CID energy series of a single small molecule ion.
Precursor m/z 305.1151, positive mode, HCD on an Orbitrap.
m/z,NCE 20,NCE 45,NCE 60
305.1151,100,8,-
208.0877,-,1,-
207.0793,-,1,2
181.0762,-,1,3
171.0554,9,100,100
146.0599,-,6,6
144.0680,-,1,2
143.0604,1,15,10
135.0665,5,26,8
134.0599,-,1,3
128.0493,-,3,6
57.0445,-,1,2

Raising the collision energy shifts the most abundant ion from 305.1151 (C16H13N6O+) to 171.0554 (C10H7N2O+).
Adduct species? [M+H]+. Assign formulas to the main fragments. 171.0554 C10H7N2O+; 143.0604 C9H7N2+; 135.0665 C6H7N4+. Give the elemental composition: C16H12N6O. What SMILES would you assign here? Cc1nnc2ccc(C(=O)Nc3cccc4ncccc34)nn12.
